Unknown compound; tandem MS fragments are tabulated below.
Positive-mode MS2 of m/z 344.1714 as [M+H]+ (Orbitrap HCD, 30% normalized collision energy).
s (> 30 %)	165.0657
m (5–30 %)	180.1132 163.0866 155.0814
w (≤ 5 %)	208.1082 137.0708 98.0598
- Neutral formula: C17H21N5O3
- SMILES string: Cc1ncn(CC(=O)NCCn2nc(C3CC3)ccc2=O)c(=O)c1C
